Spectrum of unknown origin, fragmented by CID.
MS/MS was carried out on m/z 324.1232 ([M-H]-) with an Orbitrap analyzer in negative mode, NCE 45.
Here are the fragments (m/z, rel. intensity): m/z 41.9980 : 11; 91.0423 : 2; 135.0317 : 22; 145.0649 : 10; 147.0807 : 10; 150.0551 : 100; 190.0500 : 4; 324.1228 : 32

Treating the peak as [M-H]- leaves a neutral of 324.1232 + 1.0073 = 325.1305 Da.
Of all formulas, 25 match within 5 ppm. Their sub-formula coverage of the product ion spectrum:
C14H20ClN5O2 -0.2 ppm, 100%
C13H20N5O3P +0.3 ppm, 100%
C9H17F2N7O4 -1.6 ppm, 100%
C19H19NO4 -2.9 ppm, 100%
Coverage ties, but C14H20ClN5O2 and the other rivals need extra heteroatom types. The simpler C19H19NO4 is right (-2.9 ppm; RDBE 11).
Working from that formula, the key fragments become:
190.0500 C10H8NO3-, loss of C9H10O
150.0551 C8H8NO2-, loss of C11H10O2
147.0807 C10H11O-, loss of C9H7NO3
145.0649 C10H9O-, loss of C9H9NO3
135.0317 C7H5NO2-, loss of C12H13O2
41.9980 CNO-, loss of C18H18O3; cyanate
Product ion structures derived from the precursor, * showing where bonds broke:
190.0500 *CC(=O)Nc1ccc(C(=O)OC)cc1
150.0551 *Nc1ccc(C(=O)OC)cc1
147.0807 *CCc1ccc2c(c1)CCO2
145.0649 *CCc1ccc2c(c1)CCO2
Structure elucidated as COC(=O)c1ccc(NC(=O)CCc2ccc3c(c2)CCO3)cc1; its formula is C19H19NO4.
Assigned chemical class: Benzenoids / Benzene and substituted derivatives
